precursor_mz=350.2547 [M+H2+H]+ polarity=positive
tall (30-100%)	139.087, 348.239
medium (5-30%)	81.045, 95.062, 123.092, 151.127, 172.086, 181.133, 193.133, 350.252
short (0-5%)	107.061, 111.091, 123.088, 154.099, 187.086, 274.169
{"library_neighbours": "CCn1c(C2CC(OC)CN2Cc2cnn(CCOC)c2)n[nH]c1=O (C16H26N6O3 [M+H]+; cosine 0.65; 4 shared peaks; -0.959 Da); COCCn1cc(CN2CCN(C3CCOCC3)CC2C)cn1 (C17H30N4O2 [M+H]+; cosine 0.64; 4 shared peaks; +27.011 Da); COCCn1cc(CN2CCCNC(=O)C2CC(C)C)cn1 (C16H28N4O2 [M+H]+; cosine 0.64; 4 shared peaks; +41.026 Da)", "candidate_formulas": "C18H29N5O2 (-1.0 ppm), C13H30ClN9 (+1.5 ppm), C16H34N3O3P (-5.8 ppm), C16H28F3N5 (+6.0 ppm); 10 CHNOPSFCl formulas within 10 ppm", "formula": "C18H29N5O2", "fragments": "193.133 C11H17N2O+; 187.086 C11H11N2O+; 181.133 C10H17N2O+; 172.086 C10H10N3+; 139.087 C7H11N2O+; 123.092 C7H11N2+; 95.062 C5H7N2+; 81.045 C4H5N2+", "smiles": "COCCn1cc(CNCC2CCOC2c2c(C)nn(C)c2C)cn1", "instrument": "Bruker timsTOF Pro 2", "collision_energy": "20/40/60 eV combined", "ccs": "182.7"}
